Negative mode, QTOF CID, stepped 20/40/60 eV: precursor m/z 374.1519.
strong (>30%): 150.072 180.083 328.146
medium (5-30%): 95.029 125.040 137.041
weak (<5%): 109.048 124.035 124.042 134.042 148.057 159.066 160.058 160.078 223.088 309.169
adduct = [M+HCOO]-
formula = C18H20FN3O2
smiles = Cc1ccc(CNC(=O)N2CCOC(c3cccc(F)c3)C2)cn1
name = 2-(3-fluorophenyl)-N-[(6-methylpyridin-3-yl)methyl]morpholine-4-carboxamide
